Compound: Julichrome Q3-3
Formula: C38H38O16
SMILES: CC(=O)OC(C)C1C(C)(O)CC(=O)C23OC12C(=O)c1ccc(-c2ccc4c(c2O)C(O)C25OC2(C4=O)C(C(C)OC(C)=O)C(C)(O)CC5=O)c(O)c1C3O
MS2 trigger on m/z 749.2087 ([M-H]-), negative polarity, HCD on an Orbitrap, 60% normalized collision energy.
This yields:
strong (>30%): 59.014 [C2H3O2-] 253.049 [C15H9O4-]
medium (5-30%): 83.014 [C4H3O2-] 87.008 225.055 [C14H9O3-] 275.070 303.064 329.081 345.074 [C21H13O5-] 373.071 [C22H13O6-] 387.087 [C23H15O6-] 395.090
